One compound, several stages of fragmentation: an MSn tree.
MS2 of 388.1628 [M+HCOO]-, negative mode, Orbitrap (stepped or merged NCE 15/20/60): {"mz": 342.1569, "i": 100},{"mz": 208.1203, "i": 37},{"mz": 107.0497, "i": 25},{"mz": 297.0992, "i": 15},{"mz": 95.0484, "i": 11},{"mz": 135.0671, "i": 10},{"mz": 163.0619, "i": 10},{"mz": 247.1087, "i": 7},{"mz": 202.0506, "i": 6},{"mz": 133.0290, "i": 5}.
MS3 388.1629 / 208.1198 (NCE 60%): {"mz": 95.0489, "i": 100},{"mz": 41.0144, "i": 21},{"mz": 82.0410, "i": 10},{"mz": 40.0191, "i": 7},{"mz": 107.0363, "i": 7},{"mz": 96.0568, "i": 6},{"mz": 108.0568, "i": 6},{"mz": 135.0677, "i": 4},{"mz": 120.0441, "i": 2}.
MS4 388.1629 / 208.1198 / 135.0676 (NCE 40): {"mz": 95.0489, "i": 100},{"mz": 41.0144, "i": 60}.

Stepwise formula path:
C18H22N5O5-, minus C9H8O4 gives C9H14N5O-, minus C3H7NO gives C6H7N4-
- Which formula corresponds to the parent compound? C17H21N5O3
- Deduced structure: Cc1nnc2n1CC(C(=O)N(C)C)N(C(=O)Cc1cccc(O)c1)C2
